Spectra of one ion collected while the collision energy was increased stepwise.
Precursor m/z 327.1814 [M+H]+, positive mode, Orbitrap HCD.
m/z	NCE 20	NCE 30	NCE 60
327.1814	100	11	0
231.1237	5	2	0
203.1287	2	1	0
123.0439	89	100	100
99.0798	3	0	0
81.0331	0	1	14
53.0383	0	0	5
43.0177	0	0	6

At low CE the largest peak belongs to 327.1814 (C18H23N4O2+); by high CE, 123.0439 (C7H7O2+) is largest.
1. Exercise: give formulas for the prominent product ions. 123.0439 C7H7O2+; 81.0331 C5H5O+
2. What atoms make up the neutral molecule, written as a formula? C18H22N4O2
3. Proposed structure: Cc1ccnc(N2CC3CN(C(=O)c4cc(C)oc4C)CC3C2)n1
